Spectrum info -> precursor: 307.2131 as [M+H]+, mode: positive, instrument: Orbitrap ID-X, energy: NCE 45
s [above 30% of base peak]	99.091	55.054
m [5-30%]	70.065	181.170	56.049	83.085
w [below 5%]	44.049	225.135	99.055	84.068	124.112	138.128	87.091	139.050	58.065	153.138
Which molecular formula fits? C16H26N4O2
Enter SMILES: Cc1cc(NC(=O)CN2CCN(CC3(C)CCC3)CC2)no1
